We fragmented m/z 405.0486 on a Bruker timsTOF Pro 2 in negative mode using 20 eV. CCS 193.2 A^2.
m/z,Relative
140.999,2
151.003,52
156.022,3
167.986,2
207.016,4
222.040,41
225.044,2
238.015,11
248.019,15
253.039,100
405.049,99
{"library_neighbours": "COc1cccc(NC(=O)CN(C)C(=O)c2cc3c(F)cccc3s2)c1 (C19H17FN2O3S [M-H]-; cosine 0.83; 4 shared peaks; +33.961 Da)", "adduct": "[M-H]-", "formula": "C19H16ClFN2O3S", "fragments": "253.039 C11H10ClN2O3-, 248.019 C12H7FNO2S-, 222.040 C11H9FNOS-, 156.022 C7H7ClNO-, 151.003 C8H4FS-", "groups": "amide, methoxy, benzene ring, thiophene, aryl fluoride, aryl chloride", "smiles": "COc1ccc(Cl)cc1NC(=O)CN(C)C(=O)c1cc2c(F)cccc2s1"}
